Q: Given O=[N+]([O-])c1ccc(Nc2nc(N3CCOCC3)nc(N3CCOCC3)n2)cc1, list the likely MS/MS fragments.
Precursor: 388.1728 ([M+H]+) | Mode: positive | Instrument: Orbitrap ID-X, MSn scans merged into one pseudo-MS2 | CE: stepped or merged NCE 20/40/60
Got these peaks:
'68.024','22' | '69.045','29' | '94.040','31' | '113.071','30' | '138.066','16' | '144.056','24' | '241.120','16' | '285.146','37' | '297.146','19' | '298.154','41' | '342.180','38' | '388.173','100'
